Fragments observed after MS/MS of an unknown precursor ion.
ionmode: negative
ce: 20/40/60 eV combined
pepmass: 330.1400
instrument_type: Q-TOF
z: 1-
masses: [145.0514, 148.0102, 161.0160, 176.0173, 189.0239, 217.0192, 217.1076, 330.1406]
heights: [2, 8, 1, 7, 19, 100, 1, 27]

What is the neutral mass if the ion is [M-H]-? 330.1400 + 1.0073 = 331.1473 Da.
Taking C16H21N5OS from the 43 candidates at 10 ppm (+1.8 ppm error, RDBE 9).
Top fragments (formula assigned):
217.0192 C9H5N4OS-, loss of C7H15N
189.0239 C8H5N4S-, loss of C8H15NO
Likely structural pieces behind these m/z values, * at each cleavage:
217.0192 *C(=O)CSc1n[nH]c(-c2ccccn2)n1
189.0239 *CSc1n[nH]c(-c2ccccn2)n1
Conclusion: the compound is CC1CCCC(C)N1C(=O)CSc1n[nH]c(-c2ccccn2)n1, formula C16H21N5OS.
